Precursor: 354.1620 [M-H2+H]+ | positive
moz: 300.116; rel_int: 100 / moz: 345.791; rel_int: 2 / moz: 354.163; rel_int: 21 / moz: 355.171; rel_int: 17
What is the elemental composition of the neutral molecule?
C20H22FN3O2
Best-matching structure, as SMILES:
O=C(Nc1c(F)cccc1N1CCCC1)c1ccnc(OC2CCC2)c1
Instrument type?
Bruker timsTOF Pro 2
Collision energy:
20 eV
Collision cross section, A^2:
183.4
